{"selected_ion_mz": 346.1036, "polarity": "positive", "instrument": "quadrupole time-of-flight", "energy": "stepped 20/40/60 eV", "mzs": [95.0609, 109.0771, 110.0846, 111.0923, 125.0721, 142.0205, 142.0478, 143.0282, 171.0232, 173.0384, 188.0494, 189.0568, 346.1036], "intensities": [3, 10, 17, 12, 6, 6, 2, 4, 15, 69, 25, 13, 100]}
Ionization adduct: [M+H]+. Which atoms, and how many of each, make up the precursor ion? C14H18F2N3O3S+. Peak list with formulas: 111.0923 C6H11N2+; 110.0846 C6H10N2+. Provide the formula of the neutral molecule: C14H17F2N3O3S. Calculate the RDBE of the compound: 7. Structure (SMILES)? Cc1nn(C)c(C)c1S(=O)(=O)NCCOc1ccc(F)c(F)c1.
